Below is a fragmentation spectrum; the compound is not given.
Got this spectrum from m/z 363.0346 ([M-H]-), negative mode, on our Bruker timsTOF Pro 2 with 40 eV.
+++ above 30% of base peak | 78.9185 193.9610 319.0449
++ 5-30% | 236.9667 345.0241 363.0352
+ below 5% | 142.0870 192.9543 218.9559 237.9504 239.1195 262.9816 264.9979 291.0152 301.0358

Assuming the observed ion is [M-H]-, M is 363.0346 + 1.0073 = 364.0419 Da.
Elemental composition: C16H17BrN2O3, -1.0 ppm, RDBE 9.
Proposed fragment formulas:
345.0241 C16H14BrN2O2-, loss of water (H2O)
319.0449 C15H16BrN2O-, loss of carbon dioxide (CO2)
239.1195 C15H15N2O-, loss of CHBrO2
236.9667 C9H6BrN2O-, loss of C7H10O2
193.9610 C8H5BrN-, loss of C8H11NO3
78.9185 Br-, loss of C16H16N2O3; bromide
Annotation: O=C(O)CC1CCN(C(=O)c2cc3cc(Br)ccc3[nH]2)CC1, C16H17BrN2O3
